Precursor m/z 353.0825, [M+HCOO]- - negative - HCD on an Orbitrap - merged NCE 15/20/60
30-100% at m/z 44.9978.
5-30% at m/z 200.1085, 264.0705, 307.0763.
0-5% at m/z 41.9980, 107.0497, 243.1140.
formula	C14H16N2O4S
smiles	c1cccc2c1OC13CCCS(=O)(=O)C1C2NC(=O)N3C
